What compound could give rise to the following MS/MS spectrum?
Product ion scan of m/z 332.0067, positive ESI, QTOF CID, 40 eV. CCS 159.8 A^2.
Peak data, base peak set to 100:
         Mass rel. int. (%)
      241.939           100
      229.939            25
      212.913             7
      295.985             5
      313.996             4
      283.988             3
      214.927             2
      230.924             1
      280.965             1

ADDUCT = [M+H]+
FORMULA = C11H14BrN3O2S
SMILES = CC(CO)(CO)CNc1ncc2scc(Br)c2n1
NAME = 2-[({7-bromothieno[3,2-d]pyrimidin-2-yl}amino)methyl]-2-methylpropane-1,3-diol
